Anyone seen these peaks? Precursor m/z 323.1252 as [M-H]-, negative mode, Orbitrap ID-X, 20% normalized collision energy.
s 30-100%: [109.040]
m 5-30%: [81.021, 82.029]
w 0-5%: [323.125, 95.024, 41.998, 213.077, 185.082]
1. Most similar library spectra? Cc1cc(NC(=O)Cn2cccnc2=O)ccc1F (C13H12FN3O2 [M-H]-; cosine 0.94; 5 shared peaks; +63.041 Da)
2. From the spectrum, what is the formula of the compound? C16H16N6O2
3. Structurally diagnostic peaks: 41.998 = cyanate
4. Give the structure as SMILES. Cn1nccc1-c1cncc(CNC(=O)Cn2ncccc2=O)c1
